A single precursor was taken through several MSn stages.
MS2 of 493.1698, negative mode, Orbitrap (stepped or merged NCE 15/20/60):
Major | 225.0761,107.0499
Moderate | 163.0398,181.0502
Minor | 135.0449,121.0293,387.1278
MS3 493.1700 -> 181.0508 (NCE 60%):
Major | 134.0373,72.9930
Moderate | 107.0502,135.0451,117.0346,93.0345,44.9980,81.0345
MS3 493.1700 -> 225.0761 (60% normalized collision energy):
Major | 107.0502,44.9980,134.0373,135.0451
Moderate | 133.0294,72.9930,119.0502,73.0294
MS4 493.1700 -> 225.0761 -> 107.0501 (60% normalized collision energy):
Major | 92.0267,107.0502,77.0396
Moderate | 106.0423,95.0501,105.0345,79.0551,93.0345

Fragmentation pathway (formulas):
C24H29O11- -(C15H20O7)-> C9H9O4-
C24H29O11- -(C13H16O6)-> C11H13O5- -(C4H6O4)-> C7H7O-
Adduct: [M-H]-
Formula: C24H30O11
Name: challenge-204
Smiles: CC(O)C(O)(Cc1ccc(O)cc1)C(=O)OCc1ccc(OC2OC(CO)C(O)C(O)C2O)cc1
